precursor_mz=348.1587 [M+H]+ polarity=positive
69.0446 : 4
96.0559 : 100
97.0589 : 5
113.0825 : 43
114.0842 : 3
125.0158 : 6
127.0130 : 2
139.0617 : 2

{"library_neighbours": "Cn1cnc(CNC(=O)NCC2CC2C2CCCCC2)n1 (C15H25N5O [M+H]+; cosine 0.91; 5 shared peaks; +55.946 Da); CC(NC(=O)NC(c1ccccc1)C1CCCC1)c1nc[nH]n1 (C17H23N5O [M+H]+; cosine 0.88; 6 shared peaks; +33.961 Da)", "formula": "C17H22ClN5O", "fragments": "125.0158 C7H6Cl+; 113.0825 C4H9N4+; 96.0559 C4H6N3+; 69.0446 C3H5N2+", "smiles": "Cn1cnc(CNC(=O)NCC2(c3cccc(Cl)c3)CCCC2)n1", "instrument": "Bruker timsTOF Pro 2", "collision_energy": "40 eV", "ccs": "175.1"}
